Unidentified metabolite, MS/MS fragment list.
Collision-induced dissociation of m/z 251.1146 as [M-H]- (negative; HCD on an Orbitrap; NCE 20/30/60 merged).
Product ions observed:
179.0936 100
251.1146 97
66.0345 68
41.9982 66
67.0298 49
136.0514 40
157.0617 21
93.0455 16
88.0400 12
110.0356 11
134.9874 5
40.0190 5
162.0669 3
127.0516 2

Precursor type [M-H]-; M(neutral) = 251.1146 + 1.0073 = 252.1219 Da.
Neutral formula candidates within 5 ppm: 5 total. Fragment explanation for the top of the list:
C9H18F2N4S -0.6 ppm, 40%
C11H16N4O3 -1.4 ppm, 98%
C6H17ClN8O +1.9 ppm, 72%
Checked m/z 88.0400 again - fits C3H6NO2- under C11H16N4O3, nothing fits under C6H17ClN8O.
Fragment-based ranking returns C11H16N4O3; error = -1.4 ppm, RDBE = 6.
Fragment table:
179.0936 C8H11N4O-, loss of C3H4O2
157.0617 C6H9N2O3-, loss of C5H6N2
136.0514 C6H6N3O-, loss of C5H9NO2
110.0356 C4H4N3O-, loss of C7H11NO2
93.0455 C5H5N2-, loss of C6H10N2O3
88.0400 C3H6NO2-, loss of C8H9N3O
67.0298 C3H3N2-, loss of C8H12N2O3
66.0345 C4H4N-, loss of C7H11N3O3
41.9982 CNO-, loss of C10H15N3O2; cyanate
Bond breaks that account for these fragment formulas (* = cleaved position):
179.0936 *N1CCN(C(=O)c2ccn[nH]2)CC1
110.0356 *N(*)C(=O)c1ccn[nH]1
88.0400 *N(*)C(=O)COC
67.0298 *c1ccn[nH]1
Assigned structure n1ccc(C(=O)N2CCN(C(=O)COC)CC2)[nH]1; molecular formula C11H16N4O3.
